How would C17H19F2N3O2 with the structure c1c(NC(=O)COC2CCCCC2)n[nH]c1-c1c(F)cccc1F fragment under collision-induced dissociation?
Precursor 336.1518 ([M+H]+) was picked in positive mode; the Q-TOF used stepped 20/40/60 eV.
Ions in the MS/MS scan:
83.086(5.8) <C6H11+>;140.031(9.4);152.032(4.9);164.031(6.5) <C9H4F2N+>;179.042(6.2) <C9H5F2N2+>;181.058(12.7) <C9H7F2N2+>;196.069(37.9) <C9H8F2N3+>;206.053(28.1) <C10H6F2N3+>;208.068(33.5) <C10H8F2N3+>;236.063(44.4) <C11H8F2N3O+>;254.074(100.0) <C11H10F2N3O2+>;336.152(13.2) <C17H20F2N3O2+>
CCS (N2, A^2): 182.7
